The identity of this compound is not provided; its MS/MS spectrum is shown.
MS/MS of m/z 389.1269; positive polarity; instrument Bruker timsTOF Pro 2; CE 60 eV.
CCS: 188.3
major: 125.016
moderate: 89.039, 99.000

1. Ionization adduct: [M+H]+
2. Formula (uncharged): C20H21ClN2O4
3. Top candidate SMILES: CC1CCC(C(=O)O)CN1C(=O)c1ccc(=O)n(Cc2ccccc2Cl)c1
